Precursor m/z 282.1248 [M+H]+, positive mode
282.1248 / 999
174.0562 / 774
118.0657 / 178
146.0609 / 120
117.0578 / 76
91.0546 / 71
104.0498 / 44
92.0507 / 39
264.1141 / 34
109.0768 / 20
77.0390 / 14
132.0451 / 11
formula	C16H15N3O2
diagnostic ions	91.0546 = benzyl/tropylium
smiles	N1C(=O)CCc2cc(C(=O)NCc3cccnc3)ccc21
instrument	Bruker timsTOF Pro 2
collision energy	20/40/60 eV combined
ccs	177.4
